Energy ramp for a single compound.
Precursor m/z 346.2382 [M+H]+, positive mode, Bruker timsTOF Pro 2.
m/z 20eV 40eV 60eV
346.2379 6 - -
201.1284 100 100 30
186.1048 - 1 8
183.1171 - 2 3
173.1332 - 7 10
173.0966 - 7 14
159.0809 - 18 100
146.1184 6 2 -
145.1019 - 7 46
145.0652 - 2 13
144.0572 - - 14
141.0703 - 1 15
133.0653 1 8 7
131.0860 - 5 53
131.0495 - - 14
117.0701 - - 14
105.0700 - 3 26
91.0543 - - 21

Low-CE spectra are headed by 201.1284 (C14H17O+); high-CE spectra are headed by 159.0809 (C11H11O+).
{"fragments": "201.1284 C14H17O+, 173.0966 C12H13O+, 159.0809 C11H11O+, 145.1019 C11H13+, 145.0652 C10H9O+, 144.0572 C10H8O+, 141.0703 C11H9+, 131.0860 C10H11+", "formula": "C21H31NO3", "smiles": "OCC(CNC1CCCOc2cc3c(cc21)CCCC3)C1CCOC1"}
